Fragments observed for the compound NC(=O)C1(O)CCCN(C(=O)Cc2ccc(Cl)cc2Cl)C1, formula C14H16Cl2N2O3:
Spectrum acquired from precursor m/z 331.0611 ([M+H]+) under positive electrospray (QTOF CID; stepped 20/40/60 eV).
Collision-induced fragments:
masses = [82.0664, 84.0815, 100.0767, 110.0609, 116.0712, 123.0004, 124.0083, 127.0873, 145.0977, 158.9770, 286.0404, 331.0612]
heights = [35, 44, 461, 66, 29, 54, 24, 105, 722, 1000, 243, 395]
assignment = ["C5H8N+", "C5H10N+", "C5H10NO+", "C6H8NO+", "C5H10NO2+", "C7H4Cl+", "C7H5Cl+", "C6H11N2O+", "C6H13N2O2+", "C7H5Cl2+", "C13H14Cl2NO2+", "C14H17Cl2N2O3+"]
